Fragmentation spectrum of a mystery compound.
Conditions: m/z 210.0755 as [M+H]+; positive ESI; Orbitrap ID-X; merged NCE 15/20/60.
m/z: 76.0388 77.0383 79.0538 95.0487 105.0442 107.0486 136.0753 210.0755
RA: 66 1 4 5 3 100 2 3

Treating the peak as [M+H]+ leaves a neutral of 210.0755 - 1.0073 = 209.0682 Da.
Accurate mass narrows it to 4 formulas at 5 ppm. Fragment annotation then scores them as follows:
C5H12ClN5O2 +1.3 ppm, 93%
C8H13F2NOS -1.8 ppm, 5%
C10H11NO4 -2.8 ppm, 98%
C11H12FNS +3.7 ppm, 3%
For C10H11NO4, m/z 79.0538 corresponds to C6H7+; C5H12ClN5O2 offers no such fragment.
We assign C10H11NO4, which fits the MS/MS peaks best (-2.8 ppm; RDBE = 6).
Going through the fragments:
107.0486 C7H7O+, loss of C3H5NO3; hydroxybenzyl
95.0487 C6H7O+, loss of C4H5NO3
79.0538 C6H7+, loss of C4H5NO4
76.0388 C2H6NO2+, loss of C8H6O2
Substructure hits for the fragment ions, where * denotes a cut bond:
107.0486 *Cc1ccc(O)cc1
95.0487 *c1ccc(O)cc1
79.0538 *c1ccc(*)cc1
76.0388 *NCC(=O)O
Structure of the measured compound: 4-Hydroxyphenylacetylglycine, C10H11NO4, O=C(O)CNC(=O)Cc1ccc(O)cc1.
